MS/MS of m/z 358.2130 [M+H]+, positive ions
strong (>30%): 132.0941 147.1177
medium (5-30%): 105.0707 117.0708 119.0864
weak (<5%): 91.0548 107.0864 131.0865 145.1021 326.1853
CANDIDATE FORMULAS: C15H30F3N3OS (-1.2 ppm), C20H27N3O3 (+1.3 ppm), C12H31N5O5S (+3.2 ppm), C14H28N7O2P (+4.2 ppm), C20H27F4N (-6.3 ppm); 40 CHNOPSFCl formulas within 10 ppm
FORMULA: C20H27N3O3
DIAGNOSTIC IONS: 91.0548 = benzyl/tropylium
SMILES: COCCn1nc(C(=O)N(C)Cc2ccc(C(C)(C)C)cc2)ccc1=O
INSTRUMENT: Bruker timsTOF Pro 2
COLLISION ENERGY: 40 eV
CCS: 187.5
